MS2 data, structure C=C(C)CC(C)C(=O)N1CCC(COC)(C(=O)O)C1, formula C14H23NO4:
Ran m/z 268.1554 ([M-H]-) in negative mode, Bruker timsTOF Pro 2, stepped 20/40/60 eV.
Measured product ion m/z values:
Tall [30-100%]: 109.066 [C7H9O-], 192.140 [C12H18NO-], 268.156 [C14H22NO4-]
Medium [5-30%]: 224.166 [C13H22NO2-]
Short [0-5%]: 107.052 [C7H7O-], 136.113 [C9H14N-]
CCS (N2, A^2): 168.5
